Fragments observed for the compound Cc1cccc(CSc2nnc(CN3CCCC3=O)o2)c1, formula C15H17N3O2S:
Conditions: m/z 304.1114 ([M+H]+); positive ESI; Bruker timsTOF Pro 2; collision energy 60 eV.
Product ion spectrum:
# +++ (>30%)
105.071, 77.039, 79.055
# ++ (5-30%)
103.055
